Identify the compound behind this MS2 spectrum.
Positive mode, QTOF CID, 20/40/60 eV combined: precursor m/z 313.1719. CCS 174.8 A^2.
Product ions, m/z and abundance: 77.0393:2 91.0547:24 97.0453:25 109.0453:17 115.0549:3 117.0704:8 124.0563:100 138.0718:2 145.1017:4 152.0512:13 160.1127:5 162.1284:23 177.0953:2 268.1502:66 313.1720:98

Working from [M+H]+: M = 313.1719 - 1.0073 = 312.1646 Da.
28 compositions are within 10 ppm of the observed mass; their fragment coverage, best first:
C19H21FN2O +2.7 ppm, 99%
C16H22F2N2O2 -1.0 ppm, 77%
C16H25FN2OS -8.1 ppm, 77%
C12H18F2N8 +7.6 ppm, 72%
C19H21FN2O accounts for the largest share of fragment intensity and is selected (+2.7 ppm, RDBE 10).
Fragment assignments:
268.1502 C18H19FN+, loss of formamide (or NH3 + CO) (CH3NO)
152.0512 C8H7FNO+, loss of C11H15N
124.0563 C7H7FN+, loss of C12H15NO
117.0704 C9H9+, loss of C10H13FN2O
109.0453 C7H6F+, loss of C12H16N2O; fluorobenzyl
97.0453 C6H6F+, loss of C13H16N2O
91.0547 C7H7+, loss of C12H15FN2O; benzyl/tropylium
Fragment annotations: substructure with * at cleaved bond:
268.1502 *C(c1ccc(F)cc1)N1CCCC(c2ccccc2)C1
152.0512 *C(C(N)=O)c1ccc(F)cc1
109.0453 *C(*)c1ccc(F)cc1
97.0453 *c1ccc(F)cc1
Compound: NC(=O)C(c1ccc(F)cc1)N1CCCC(c2ccccc2)C1; Formula: C19H21FN2O
